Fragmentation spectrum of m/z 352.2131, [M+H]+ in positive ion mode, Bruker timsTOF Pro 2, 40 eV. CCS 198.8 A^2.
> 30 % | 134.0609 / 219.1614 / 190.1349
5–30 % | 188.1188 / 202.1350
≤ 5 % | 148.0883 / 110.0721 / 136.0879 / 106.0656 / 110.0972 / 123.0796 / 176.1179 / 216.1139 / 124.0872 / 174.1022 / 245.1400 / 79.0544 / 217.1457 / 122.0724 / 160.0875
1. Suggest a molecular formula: C20H25N5O
2. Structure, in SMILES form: Cc1cnccc1CC(=O)N1CC(c2nc(C3CC3)n[nH]2)C(C2CC2)C1
